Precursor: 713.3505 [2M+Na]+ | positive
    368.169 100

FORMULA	C17H23N5O3
INSTRUMENT	Bruker timsTOF Pro 2
COLLISION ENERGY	20 eV
CCS	262.6
